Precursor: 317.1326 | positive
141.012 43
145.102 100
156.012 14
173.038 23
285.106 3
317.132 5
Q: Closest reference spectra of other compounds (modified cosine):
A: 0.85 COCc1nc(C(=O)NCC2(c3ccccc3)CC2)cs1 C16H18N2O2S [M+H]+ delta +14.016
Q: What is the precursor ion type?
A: [M+H]+
Q: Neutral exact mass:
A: 316.1245
Q: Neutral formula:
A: C17H20N2O2S
Q: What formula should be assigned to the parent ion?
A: C17H21N2O2S+
Q: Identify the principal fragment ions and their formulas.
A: 285.106 C16H17N2OS+, 156.012 C6H6NO2S+, 145.102 C11H13+, 141.012 C5H5N2OS+
Q: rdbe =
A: 9
Q: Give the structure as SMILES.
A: COCc1ncsc1C(=O)NC1CC(C)(C)c2ccccc21
Q: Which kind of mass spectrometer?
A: Bruker timsTOF Pro 2
Q: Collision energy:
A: 20 eV
Q: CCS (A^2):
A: 175.0
